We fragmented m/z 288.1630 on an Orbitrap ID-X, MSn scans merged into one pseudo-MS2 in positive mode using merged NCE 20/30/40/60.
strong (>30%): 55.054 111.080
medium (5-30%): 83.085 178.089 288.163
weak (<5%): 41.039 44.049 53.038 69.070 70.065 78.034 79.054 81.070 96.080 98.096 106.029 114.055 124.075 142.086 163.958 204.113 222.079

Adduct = [M+H]+
Formula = C14H25NO3S
Fragments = 111.080 C7H11O+; 83.085 C6H11+; 55.054 C4H7+
Smiles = CCCC1(C(=O)N2CCCC(S(C)(=O)=O)CC2)CC1
